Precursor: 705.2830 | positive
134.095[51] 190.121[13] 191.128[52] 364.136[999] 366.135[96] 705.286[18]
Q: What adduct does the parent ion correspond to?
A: [2M+Na]+
Q: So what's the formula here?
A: C17H24FNO3S
Q: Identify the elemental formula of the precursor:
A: C34H48F2N2NaO6S2+
Q: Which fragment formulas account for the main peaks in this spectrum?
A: 134.095 C7H13NNa+
Q: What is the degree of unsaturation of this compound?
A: 6
Q: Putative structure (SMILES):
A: CC(C(=O)N(C)C1CCCCC1)S(=O)(=O)Cc1cccc(F)c1
Q: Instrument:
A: Bruker timsTOF Pro 2
Q: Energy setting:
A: 20/40/60 eV combined
Q: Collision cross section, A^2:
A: 264.6
